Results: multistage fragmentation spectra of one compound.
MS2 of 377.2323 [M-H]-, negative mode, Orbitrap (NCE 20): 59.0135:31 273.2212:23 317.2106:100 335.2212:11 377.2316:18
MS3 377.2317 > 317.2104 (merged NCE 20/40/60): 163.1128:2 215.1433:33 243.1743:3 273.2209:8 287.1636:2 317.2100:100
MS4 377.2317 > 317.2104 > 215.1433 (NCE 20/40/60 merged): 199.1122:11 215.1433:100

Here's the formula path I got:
C22H33O5- -(C2H4O2)-> C20H29O3- -(C5H10O2)-> C15H19O-
{"formula": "C22H34O5", "smiles": "CC(=O)OC1C(=O)C(C)=C(CCC(C)CC(=O)O)C2(C)CCCC(C)(C)C12"}
